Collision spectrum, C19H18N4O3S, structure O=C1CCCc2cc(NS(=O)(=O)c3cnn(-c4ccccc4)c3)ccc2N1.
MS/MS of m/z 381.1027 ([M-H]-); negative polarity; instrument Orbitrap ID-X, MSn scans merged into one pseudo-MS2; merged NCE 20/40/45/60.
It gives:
strong (>30%): 92.051 [C6H6N-] 141.046 [C9H5N2-] 143.061 [C9H7N2-]
medium (5-30%): 50.003 [C3N-] 65.014 [C3HN2-] 174.080 [C10H10N2O-] 290.130 381.103 [C19H17N4O3S-]
